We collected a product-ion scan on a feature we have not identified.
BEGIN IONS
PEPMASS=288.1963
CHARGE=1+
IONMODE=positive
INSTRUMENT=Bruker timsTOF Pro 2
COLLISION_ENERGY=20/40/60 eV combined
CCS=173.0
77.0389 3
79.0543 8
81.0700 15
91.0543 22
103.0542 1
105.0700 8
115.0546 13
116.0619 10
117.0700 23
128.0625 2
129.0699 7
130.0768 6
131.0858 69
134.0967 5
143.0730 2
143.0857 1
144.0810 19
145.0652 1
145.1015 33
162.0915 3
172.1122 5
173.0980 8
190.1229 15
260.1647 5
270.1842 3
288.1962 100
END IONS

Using [M+H]+, the arithmetic 288.1963 - 1.0073 gives 287.1890 Da for M.
Accurate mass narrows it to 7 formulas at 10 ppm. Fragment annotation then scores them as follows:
C11H25N7S -0.7 ppm, 26%
C18H25NO2 +1.7 ppm, 94%
C13H26ClN5 +4.7 ppm, 15%
C11H22FN7O +7.1 ppm, 33%
With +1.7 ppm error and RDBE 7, C18H25NO2 fits the fragments better than the alternatives.
Interpretation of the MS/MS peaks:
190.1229 C12H16NO+, loss of C6H10O
145.1015 C11H13+, loss of C7H13NO2
144.0810 C10H10N+, loss of C8H16O2
131.0858 C10H11+, loss of C8H15NO2
117.0700 C9H9+, loss of C9H17NO2
116.0619 C9H8+, loss of C9H18NO2
115.0546 C9H7+, loss of C9H19NO2
91.0543 C7H7+, loss of C11H19NO2
81.0700 C6H9+, loss of C12H17NO2
So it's C1(O)CCC(NC(=O)C2(c3cccc(C)c3)CCC2)CC1, which fits C18H25NO2.
